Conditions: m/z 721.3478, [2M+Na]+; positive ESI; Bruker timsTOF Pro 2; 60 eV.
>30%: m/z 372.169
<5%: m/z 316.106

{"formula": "C21H23N3O2", "groups": "amide; benzene ring; indole", "smiles": "CC(C)(C)NC(=O)c1cccc(CNC(=O)c2ccc3[nH]ccc3c2)c1"}
